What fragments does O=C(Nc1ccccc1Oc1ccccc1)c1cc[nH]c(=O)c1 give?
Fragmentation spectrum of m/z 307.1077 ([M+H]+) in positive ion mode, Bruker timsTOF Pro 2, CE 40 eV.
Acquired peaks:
intense (over 30%): m/z 94.030	122.024
moderate (5 to 30%): m/z 185.081	213.067
faint (up to 5%): m/z 77.027	141.070	168.081	184.076	197.072	212.070	261.103	289.097
